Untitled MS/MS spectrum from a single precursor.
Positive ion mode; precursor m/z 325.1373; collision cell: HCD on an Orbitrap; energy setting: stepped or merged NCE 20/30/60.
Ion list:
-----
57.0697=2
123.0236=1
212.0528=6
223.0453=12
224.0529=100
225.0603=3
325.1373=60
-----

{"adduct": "[M+H]+", "formula": "C19H20N2OS", "smiles": "CCCCC(=O)NCc1ccc(-c2nc3ccccc3s2)cc1", "name": "N-[4-(1,3-benzothiazol-2-yl)benzyl]pentanamide"}
